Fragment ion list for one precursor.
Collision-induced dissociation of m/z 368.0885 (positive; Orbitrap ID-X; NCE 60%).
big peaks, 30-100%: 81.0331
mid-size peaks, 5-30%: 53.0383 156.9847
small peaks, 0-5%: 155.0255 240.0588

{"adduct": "[M+H]+", "formula": "C18H19ClFNO2S", "smiles": "O=C(c1c(F)cccc1Cl)N1CCC(CSCc2ccco2)CC1"}
